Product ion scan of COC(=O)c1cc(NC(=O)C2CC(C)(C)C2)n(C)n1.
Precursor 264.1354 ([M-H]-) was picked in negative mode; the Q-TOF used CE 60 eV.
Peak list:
[65.0131 15] [131.0478 36] [139.0384 80] [140.0470 12](C5H6N3O2-) [154.0611 100](C6H8N3O2-)
[166.0258 95](C6H4N3O3-) [192.0416 53](C8H6N3O3-)
